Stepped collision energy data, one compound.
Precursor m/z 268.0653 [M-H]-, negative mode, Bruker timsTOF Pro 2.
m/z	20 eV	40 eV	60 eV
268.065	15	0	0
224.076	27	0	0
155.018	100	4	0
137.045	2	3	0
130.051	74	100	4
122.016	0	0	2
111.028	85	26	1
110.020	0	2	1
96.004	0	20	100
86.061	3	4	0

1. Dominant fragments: 224.076 C11H14NO2S-, 130.051 C5H8NO3-, 111.028 C6H7S-, 96.004 C5H4S-
2. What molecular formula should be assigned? C12H15NO4S
3. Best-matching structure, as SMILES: CC(C(=O)N1CCOCC1C(=O)O)c1cccs1
